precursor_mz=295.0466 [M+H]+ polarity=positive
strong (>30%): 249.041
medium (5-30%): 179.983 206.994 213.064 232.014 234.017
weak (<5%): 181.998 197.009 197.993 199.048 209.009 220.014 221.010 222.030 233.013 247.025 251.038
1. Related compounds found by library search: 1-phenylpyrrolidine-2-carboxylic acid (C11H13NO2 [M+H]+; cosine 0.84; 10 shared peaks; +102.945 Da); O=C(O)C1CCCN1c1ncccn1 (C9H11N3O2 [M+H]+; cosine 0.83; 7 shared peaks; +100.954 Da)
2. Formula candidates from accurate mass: C11H15FO4S2 (-0.9 ppm), C11H10ClF3N2O2 (+3.5 ppm), C10H14O8S (-5.5 ppm), C11H12F2O5S (+6.7 ppm); 62 CHNOPSFCl formulas within 10 ppm
3. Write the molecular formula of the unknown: C11H10ClF3N2O2
4. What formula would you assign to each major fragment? 249.041 C10H9ClF3N2+, 206.994 C7H3ClF3N2+, 179.983 C6H2ClF3N+
5. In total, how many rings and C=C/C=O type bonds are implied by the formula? 6
6. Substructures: carboxylic acid; pyridine; pyrrolidine; trifluoromethyl; aryl chloride
7. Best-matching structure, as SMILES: O=C(O)C1CCCN1c1ncc(C(F)(F)F)cc1Cl
8. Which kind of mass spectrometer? Bruker timsTOF Pro 2
9. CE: 40 eV
